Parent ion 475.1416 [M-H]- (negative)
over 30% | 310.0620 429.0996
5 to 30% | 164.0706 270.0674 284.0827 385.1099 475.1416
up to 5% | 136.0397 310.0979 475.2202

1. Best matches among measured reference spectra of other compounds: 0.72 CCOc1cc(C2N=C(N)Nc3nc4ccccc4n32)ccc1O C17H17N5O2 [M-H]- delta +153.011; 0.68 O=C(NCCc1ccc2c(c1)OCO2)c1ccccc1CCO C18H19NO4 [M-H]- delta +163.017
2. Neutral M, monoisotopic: 476.1496
3. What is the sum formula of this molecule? C25H21FN4O5
4. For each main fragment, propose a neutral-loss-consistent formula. 429.0996 C23H14FN4O4-
5. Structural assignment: CCOC(=O)c1ccccc1NC(=O)Cn1c(=O)n(Cc2ccc(F)cc2)c(=O)c2ncccc21
6. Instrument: Orbitrap ID-X
7. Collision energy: NCE 20%
